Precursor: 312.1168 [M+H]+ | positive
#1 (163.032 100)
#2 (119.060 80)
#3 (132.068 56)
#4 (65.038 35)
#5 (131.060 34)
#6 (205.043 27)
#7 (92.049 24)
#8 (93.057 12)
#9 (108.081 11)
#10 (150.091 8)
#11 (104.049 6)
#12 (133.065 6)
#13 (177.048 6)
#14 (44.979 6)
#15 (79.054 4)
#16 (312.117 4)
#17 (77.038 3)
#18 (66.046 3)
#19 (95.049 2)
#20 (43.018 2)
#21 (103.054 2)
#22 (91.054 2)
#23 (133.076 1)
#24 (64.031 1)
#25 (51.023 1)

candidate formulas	C11H16F3N3O4 (+0.7 ppm), C17H17N3OS (+0.9 ppm), C12H12F3N7 (-3.6 ppm), C8H18ClN7O4 (-4.4 ppm), C11H20Cl2FN5 (+5.0 ppm); 20 CHNOPSFCl formulas within 5 ppm
formula	C17H17N3OS
smiles	Cc1ccc(NC(=O)CSCc2nc3ccccc3[nH]2)cc1
name	2-[(1H-benzimidazol-2-ylmethyl)sulfanyl]-N-(4-methylphenyl)acetamide
instrument	Orbitrap ID-X, MSn scans merged into one pseudo-MS2
collision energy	stepped or merged NCE 20/30/40/60
